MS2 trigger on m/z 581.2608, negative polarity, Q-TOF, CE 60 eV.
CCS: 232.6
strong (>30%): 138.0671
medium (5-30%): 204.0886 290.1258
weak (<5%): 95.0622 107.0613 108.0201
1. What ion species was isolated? [2M-H]-
2. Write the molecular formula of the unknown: C13H17N5O3
3. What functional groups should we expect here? carboxylic acid; amide; pyrazole
4. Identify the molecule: 2-[3-(1-ethyl-1H-pyrazole-4-amido)-1H-pyrazol-1-yl]-2-methylpropanoic acid
5. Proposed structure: CCn1cc(C(=O)Nc2ccn(C(C)(C)C(=O)O)n2)cn1
